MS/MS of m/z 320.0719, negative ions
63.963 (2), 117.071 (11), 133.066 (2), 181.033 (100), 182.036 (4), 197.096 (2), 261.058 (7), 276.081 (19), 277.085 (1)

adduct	[M-H]-
neutral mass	321.0783
formula	C14H15N3O4S
smiles	Cn1ncc(NS(=O)(=O)c2ccc3c(c2)CCC3)c1C(=O)O
name	4-(2,3-dihydro-1H-indene-5-sulfonamido)-1-methyl-1H-pyrazole-5-carboxylic acid
instrument	Bruker timsTOF Pro 2
collision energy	40 eV
ccs	168.1
